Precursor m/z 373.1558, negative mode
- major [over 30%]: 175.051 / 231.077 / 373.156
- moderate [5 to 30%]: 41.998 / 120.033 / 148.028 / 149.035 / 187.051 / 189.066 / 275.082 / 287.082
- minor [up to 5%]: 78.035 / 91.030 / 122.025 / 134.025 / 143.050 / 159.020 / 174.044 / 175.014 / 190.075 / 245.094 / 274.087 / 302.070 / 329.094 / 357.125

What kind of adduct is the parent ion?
[M-H]-
Give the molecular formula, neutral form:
C23H22N2O3
Main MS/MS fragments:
275.082 C17H11N2O2-, 231.077 C12H11N2O3-, 175.051 C9H7N2O2-
Q: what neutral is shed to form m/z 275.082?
C6H10O
How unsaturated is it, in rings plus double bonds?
14
Output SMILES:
COc1cc(NC(=O)c2cccc3ccccc23)ccc1N1CCCCC1=O
MS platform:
Orbitrap ID-X, MSn scans merged into one pseudo-MS2
Which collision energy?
stepped or merged NCE 20/40/45/60
